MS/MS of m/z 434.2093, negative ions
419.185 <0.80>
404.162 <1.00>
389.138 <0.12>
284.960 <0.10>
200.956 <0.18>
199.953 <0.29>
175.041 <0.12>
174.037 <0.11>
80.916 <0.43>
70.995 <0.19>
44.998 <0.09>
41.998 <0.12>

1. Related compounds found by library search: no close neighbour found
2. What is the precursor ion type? [M-H]-
3. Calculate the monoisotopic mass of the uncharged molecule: 435.2158
4. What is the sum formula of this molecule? C25H29N3O4
5. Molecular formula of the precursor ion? C25H28N3O4-
6. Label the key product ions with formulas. 419.185 C24H25N3O4-, 404.162 C23H22N3O4-, 389.138 C22H19N3O4-, 41.998 CNO-
7. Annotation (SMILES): c1(OC)ccc(Nc2cc(C(=O)N3CCCC(C)C3)nc3cc(OC)c(OC)cc23)cc1
8. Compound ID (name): 6,7-DIMETHOXY-N-(4-METHOXYPHENYL)-2-(3-METHYLPIPERIDINE-1-CARBONYL)QUINOLIN-4-AMINE
9. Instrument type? Orbitrap ID-X
10. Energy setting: NCE 45
